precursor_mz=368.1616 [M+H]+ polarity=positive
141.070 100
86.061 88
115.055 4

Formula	C20H21N3O4
Fragments	141.070 C11H9+; 86.061 C4H8NO+
Smiles	C1OCCN(C(=O)Cc2ccc3ccccc3c2)C1c1noc(COC)n1
Instrument	Bruker timsTOF Pro 2
Collision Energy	40 eV
Ccs	192.4
